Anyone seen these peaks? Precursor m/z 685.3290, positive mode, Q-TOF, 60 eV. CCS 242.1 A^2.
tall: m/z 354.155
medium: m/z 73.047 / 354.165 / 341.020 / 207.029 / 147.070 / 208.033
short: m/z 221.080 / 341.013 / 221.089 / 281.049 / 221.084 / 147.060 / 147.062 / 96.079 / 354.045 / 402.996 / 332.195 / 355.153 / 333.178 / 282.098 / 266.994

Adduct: [2M+Na]+
Formula: C18H22FN3O2
Groups: amide, benzene ring, piperidine, pyrazole, aryl fluoride
Smiles: O=C(CCCOc1cccc(F)c1)N1CCCC(c2ccn[nH]2)C1
